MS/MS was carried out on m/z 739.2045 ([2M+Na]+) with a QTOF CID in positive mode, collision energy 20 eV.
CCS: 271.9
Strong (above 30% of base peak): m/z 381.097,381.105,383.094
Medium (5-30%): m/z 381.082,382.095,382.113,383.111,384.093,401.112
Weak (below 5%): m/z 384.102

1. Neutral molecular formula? C19H19ClN2O3
2. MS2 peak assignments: 381.097 C19H19ClN2NaO3+
